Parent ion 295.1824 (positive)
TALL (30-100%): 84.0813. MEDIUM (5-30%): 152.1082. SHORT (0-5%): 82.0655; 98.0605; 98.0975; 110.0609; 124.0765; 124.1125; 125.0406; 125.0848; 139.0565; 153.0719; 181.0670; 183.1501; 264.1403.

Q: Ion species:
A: [M+H]+
Q: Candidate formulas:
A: C18H27ClO (+0.3 ppm), C13H24F2N2O3 (-1.3 ppm), C16H23FN2O2 (+2.6 ppm), C9H20F2N8O (+7.9 ppm); 14 CHNOPSFCl formulas within 10 ppm
Q: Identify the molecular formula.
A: C16H23FN2O2
Q: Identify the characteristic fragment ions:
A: 84.0813 = tetrahydropyridinium (piperidine type)
Q: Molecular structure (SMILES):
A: CNC1CCCN(C(=O)CCCOc2ccccc2F)C1
Q: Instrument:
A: Bruker timsTOF Pro 2
Q: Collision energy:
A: 40 eV
Q: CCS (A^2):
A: 160.8
